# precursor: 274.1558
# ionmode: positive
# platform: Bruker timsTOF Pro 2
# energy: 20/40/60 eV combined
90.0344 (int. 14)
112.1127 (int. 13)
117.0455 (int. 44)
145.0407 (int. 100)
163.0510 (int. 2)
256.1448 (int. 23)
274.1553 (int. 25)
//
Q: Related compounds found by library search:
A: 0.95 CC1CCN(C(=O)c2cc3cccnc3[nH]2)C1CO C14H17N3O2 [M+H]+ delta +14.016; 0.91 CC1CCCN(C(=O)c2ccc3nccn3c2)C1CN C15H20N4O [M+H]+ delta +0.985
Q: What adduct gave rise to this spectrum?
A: [M+H]+
Q: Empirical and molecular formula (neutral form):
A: C15H19N3O2
Q: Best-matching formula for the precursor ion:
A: C15H20N3O2+
Q: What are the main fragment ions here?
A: 256.1448 C15H18N3O+, 145.0407 C8H5N2O+, 117.0455 C7H5N2+, 112.1127 C7H14N+
Q: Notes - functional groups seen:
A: amide; alcohol; pyridine; piperidine
Q: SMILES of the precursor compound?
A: CCC1(O)CCCN(C(=O)c2cc3cccnc3[nH]2)C1
